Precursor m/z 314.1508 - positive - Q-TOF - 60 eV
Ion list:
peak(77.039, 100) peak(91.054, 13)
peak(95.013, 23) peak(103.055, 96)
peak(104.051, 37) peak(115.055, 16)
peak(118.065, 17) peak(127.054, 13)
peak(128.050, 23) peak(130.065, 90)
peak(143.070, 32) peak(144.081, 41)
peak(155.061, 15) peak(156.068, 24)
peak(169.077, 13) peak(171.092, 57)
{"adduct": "[M+H]+", "formula": "C17H19N3O3", "precursor_ion": "C17H20N3O3+", "name": "methyl 1-{[(3-methyl-1-phenyl-1H-pyrazol-4-yl)methyl]carbamoyl}cyclopropane-1-carboxylate", "smiles": "COC(=O)C1(C(=O)NCc2cn(-c3ccccc3)nc2C)CC1"}
